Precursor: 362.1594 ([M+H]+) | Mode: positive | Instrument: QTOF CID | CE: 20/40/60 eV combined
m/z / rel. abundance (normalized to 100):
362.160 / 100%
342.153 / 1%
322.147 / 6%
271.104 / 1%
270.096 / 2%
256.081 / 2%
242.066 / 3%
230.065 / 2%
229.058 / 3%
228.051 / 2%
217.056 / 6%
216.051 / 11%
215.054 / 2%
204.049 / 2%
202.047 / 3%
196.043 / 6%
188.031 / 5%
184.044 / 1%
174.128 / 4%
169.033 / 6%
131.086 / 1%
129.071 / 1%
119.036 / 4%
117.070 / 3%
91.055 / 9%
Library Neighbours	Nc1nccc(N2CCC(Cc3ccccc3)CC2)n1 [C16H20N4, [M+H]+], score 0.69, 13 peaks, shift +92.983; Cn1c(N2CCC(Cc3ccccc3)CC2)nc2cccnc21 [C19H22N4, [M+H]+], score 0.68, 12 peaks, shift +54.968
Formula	C18H18F3N5
Precursor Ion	C18H19F3N5+
Fragments	322.147 C18H17FN5+, 216.051 C7H5F3N5+, 196.043 C7H4F2N5+, 169.033 C6H3F2N4+, 91.055 C7H7+
Rdbe	11
Smiles	FC(F)(F)c1nc(N2CCC(Cc3ccccc3)CC2)c2nc[nH]c2n1
